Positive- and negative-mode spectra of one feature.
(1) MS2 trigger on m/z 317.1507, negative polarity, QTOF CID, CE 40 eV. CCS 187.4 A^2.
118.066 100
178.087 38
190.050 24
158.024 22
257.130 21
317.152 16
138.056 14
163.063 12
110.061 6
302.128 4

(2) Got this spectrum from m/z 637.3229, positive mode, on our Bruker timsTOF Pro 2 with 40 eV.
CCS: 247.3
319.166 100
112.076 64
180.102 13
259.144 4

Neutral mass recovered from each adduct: 318.1580 from 317.1507 as [M-H]-; 318.1578 from 637.3229 as [2M+H]+.
{"formula": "C17H22N2O4", "fragments": "from the [2M+H]+ precursor, 319.166 C17H23N2O4+, 259.144 C15H19N2O2+, 180.102 C10H14NO2+, 112.076 C6H10NO+", "smiles": "COC(=O)C(C)c1ccc(NC(=O)C2CCCCC(=O)N2)cc1"}
